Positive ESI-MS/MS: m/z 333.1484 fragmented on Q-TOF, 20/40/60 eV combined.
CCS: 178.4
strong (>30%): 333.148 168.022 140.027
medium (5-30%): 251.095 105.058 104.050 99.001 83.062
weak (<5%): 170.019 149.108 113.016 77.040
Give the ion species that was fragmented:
[M+H]+
Molecular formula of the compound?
C17H21ClN4O
Calculated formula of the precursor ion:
C17H22ClN4O+
Which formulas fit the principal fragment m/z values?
251.095 C13H16ClN2O+, 168.022 C8H7ClNO+, 140.027 C7H7ClN+, 105.058 C7H7N+, 83.062 C4H7N2+
Diagnostic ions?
77.040 = phenyl
Structure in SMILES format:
CNc1ccc(Cl)c(C(=O)N2CCCCC2c2ccnn2C)c1
Name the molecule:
4-chloro-N-methyl-3-[2-(1-methyl-1H-pyrazol-5-yl)piperidine-1-carbonyl]aniline
